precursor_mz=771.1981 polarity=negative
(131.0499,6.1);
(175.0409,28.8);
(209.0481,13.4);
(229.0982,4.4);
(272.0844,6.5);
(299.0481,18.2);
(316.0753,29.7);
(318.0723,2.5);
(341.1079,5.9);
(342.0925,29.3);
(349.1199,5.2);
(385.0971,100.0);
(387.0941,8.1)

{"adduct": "[2M-H]-", "formula": "C20H19ClN2O4", "smiles": "O=C(O)c1ccc(CCC(=O)N2CCNC(=O)C2c2ccccc2Cl)cc1", "instrument": "Bruker timsTOF Pro 2", "collision_energy": "60 eV", "ccs": "261.0"}
